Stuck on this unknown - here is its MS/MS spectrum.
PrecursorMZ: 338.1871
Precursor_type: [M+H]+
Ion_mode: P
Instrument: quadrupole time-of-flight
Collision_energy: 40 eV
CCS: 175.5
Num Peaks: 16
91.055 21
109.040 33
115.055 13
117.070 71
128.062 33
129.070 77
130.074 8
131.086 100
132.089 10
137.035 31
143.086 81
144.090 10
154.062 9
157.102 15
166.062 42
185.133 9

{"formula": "C20H23N3O2", "smiles": "COc1cc(C(=O)N2CCCC3(CCCc4ccccc43)C2)ncn1"}
